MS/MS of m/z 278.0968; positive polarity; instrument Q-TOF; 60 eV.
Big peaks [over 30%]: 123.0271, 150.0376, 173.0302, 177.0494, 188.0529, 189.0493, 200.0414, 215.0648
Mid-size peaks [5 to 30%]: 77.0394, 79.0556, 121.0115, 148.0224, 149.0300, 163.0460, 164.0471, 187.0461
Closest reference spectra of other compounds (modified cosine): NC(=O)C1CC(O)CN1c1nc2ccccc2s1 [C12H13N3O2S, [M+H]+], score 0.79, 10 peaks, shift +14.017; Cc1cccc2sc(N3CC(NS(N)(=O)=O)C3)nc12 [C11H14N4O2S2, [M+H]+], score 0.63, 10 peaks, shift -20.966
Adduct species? [M+H]+
What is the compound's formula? C13H15N3O2S
Unsaturation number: 8
Groups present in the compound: amide; alcohol; benzene ring; pyrrolidine; thiazole
Compound: (2S,4R)-4-hydroxy-1-(7-methyl-1,3-benzothiazol-2-yl)pyrrolidine-2-carboxamide
Any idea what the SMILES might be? Cc1cccc2nc(N3CC(O)CC3C(N)=O)sc12
